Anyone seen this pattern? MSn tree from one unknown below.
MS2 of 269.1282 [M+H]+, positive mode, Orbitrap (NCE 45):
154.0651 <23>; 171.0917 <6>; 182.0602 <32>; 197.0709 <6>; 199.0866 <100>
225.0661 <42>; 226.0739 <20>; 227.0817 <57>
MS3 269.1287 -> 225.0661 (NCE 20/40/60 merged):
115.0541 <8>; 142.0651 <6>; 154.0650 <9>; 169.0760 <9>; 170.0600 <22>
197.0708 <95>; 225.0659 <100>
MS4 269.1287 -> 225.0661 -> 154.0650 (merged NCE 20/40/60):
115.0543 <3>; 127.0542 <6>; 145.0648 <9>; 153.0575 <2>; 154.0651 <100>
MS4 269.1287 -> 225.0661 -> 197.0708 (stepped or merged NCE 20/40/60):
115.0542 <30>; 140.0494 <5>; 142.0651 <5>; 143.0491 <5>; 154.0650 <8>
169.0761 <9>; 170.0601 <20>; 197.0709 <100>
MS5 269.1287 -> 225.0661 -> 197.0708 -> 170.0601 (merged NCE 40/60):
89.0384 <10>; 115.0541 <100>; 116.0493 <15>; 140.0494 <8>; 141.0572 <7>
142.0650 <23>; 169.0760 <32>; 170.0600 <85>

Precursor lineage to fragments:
C16H17N2O2+ -(C3H8)-> C13H9N2O2+ -(C2HNO2)-> C11H8N+
C16H17N2O2+ -(C3H8)-> C13H9N2O2+ -(CO)-> C12H9N2O+ -(CHN)-> C11H8NO+
Formula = C16H16N2O2
Name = 5-[2-(propan-2-yloxy)phenyl]-1H,2H,3H-pyrrolo[2,3-b]pyridin-2-one
Smiles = c1ccc(-c2cnc3c(c2)CC(=O)N3)c(OC(C)C)c1
